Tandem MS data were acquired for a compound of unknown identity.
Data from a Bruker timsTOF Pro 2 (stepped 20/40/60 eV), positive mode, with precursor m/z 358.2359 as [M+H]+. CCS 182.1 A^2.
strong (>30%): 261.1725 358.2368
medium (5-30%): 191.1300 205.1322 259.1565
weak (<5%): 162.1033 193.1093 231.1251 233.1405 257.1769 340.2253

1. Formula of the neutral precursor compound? C18H27N7O
2. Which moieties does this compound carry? alcohol, aniline nitrogen, piperidine, pyrimidine
3. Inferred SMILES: Cn1cnnc1CC1(O)CCCN(c2ccnc(N3CCCCC3)n2)C1
